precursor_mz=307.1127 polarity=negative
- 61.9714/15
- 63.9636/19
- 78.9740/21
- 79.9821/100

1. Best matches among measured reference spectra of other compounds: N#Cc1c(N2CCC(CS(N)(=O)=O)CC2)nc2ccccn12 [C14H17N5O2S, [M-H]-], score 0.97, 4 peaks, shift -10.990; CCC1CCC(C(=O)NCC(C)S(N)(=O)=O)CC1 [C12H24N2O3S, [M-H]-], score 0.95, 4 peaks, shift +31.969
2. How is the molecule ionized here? [M-H]-
3. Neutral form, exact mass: 308.1195
4. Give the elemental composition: C15H20N2O3S
5. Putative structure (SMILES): Cc1cccc(C2(C(=O)N3CCC(S(N)(=O)=O)C3)CC2)c1
6. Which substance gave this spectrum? 1-[1-(3-methylphenyl)cyclopropanecarbonyl]pyrrolidine-3-sulfonamide
7. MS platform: Bruker timsTOF Pro 2
8. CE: 60 eV
9. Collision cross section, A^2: 175.3
